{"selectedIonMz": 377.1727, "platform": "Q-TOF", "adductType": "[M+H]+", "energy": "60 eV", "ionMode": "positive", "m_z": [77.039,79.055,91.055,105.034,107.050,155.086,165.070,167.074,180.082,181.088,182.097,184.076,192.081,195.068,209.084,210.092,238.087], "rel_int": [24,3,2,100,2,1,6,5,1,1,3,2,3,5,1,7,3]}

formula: C20H20N6O2
smiles: Cc1ccc(C(=O)NCc2nnnn2C2CC2)cc1NC(=O)c1ccccc1
name: 3-benzamido-N-[(1-cyclopropyl-1H-1,2,3,4-tetrazol-5-yl)methyl]-4-methylbenzamide
